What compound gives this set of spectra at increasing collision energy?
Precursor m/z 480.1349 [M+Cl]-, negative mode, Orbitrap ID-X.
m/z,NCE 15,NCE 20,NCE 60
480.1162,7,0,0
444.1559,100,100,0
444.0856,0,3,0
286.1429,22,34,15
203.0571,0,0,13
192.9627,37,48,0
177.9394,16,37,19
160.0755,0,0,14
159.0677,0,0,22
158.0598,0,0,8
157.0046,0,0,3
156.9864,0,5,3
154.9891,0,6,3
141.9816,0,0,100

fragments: 203.0571 C11H9NO3-, 160.0755 C10H10NO-, 141.9816 C6H3ClO2-
formula: C24H28ClNO5
smiles: COc1cc(C2C(C(=O)OC3CCCCC3)=C(C)NC3=C2C(=O)CCC3)cc(Cl)c1O
